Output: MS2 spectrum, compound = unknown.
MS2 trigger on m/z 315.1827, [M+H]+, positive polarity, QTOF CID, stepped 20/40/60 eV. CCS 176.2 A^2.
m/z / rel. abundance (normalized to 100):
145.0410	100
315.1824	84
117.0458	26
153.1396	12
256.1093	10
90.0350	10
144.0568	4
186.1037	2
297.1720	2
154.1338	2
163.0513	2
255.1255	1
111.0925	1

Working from [M+H]+: M = 315.1827 - 1.0073 = 314.1754 Da.
For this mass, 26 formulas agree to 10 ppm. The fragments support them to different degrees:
C10H22N10S +1.5 ppm, 95%
C9H24ClFN8O +2.7 ppm, 66%
C17H22N4O2 +3.7 ppm, 100%
C12H23ClN8 +6.4 ppm, 80%
C14H23F5N2 -8.6 ppm, 70%
Annotation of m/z 186.1037 as C11H12N3+ requires C17H22N4O2; C10H22N10S cannot supply it.
Most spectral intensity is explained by C17H22N4O2; it sits at +3.7 ppm with RDBE 9.
Reading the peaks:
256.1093 C14H14N3O2+, loss of C3H9N
153.1396 C9H17N2+, loss of C8H6N2O2
145.0410 C8H5N2O+, loss of C9H18N2O
144.0568 C8H6N3+, loss of C9H17NO2
117.0458 C7H5N2+, loss of C10H18N2O2
90.0350 C6H4N+, loss of C11H19N3O2
The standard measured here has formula C17H22N4O2 and structure CCCNC(=O)C1CCCN(C(=O)c2cn3ccccc3n2)C1.
